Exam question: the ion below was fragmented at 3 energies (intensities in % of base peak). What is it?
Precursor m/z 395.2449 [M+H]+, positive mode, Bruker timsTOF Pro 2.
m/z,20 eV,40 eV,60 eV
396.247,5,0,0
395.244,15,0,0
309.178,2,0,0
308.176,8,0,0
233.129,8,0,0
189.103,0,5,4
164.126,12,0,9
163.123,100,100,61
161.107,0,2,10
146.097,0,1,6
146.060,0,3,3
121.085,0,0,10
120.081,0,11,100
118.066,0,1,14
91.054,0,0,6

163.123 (C10H15N2+) dominates at low energy and 120.081 (C8H10N+) at high energy.
1. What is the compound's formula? C23H30N4O2
2. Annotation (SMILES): O=C(NCc1ccc(CN2CCOCC2)cc1)N1CCN(c2ccccc2)CC1
